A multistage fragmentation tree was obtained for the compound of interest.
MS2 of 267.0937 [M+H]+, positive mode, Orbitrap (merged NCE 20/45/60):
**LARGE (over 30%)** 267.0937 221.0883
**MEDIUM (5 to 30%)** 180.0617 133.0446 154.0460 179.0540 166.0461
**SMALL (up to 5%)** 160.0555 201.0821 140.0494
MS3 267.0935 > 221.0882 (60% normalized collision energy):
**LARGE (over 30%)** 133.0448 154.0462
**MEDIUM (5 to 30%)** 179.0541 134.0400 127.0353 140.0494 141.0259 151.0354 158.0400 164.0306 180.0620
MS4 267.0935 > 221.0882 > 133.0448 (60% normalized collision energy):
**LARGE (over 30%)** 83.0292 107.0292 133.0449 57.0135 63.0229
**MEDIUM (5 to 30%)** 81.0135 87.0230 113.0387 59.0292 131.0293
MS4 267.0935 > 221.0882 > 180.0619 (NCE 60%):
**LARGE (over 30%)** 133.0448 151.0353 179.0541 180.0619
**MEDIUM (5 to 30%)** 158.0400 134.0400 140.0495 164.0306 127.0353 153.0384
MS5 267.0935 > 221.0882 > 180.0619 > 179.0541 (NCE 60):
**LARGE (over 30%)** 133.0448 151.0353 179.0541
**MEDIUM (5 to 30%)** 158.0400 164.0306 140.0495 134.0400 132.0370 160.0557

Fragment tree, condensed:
C13H13F2N2O2+ -(CH2O2)-> C12H11F2N2+ -(C2H3N)-> C10H8F2N+ -(H)-> C10H7F2N+
Molecular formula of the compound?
C13H12F2N2O2
Candidate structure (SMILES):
C(C(=O)O)c1c(C)nn(-c2ccc(F)cc2F)c1C
